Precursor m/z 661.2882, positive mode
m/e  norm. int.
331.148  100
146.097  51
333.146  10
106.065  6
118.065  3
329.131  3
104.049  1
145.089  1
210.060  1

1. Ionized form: [2M+H]+
2. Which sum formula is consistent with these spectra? C18H22N2O2S
3. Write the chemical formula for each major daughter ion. 146.097 C10H12N+; 118.065 C8H8N+; 106.065 C7H8N+
4. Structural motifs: sulfone, aniline nitrogen, benzene ring, pyrrolidine
5. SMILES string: CCS(=O)(=O)c1ccc(NC2CCN(c3ccccc3)C2)cc1
6. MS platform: Bruker timsTOF Pro 2
7. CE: stepped 20/40/60 eV
8. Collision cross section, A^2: 248.4
